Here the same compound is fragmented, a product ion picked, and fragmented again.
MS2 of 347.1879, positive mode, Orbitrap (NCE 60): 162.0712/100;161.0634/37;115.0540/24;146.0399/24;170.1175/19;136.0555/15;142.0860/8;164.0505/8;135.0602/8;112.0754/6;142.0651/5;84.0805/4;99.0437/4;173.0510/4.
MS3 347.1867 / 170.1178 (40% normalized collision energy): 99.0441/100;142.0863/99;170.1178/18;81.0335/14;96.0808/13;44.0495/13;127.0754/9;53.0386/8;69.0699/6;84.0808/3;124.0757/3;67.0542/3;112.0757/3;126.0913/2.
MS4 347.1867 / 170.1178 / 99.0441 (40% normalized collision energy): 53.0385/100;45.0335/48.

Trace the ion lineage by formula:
C18H24FN4O2+, minus C9H8FN3 gives C9H16NO2+, minus C4H9N gives C5H7O2+
ADDUCT: [M+H]+
FORMULA: C18H23FN4O2
SMILES: n1nc(CN2CCC(C(=O)OCC)CC2)c(C)n1-c1ccc(F)cc1
NAME: ETHYL 1-{[1-(4-FLUOROPHENYL)-5-METHYL-1H-1,2,3-TRIAZOL-4-YL]METHYL}PIPERIDINE-4-CARBOXYLATE
